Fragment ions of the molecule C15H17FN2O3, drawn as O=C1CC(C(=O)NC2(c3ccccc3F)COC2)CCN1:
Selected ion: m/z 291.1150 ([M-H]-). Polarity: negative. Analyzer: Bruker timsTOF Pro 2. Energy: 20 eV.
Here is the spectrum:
     peak_mz       height
     241.098          100
     123.057           79
     121.041           19
     119.049           17
     199.086            8
     147.044            8
     117.037            2
CCS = 166.6
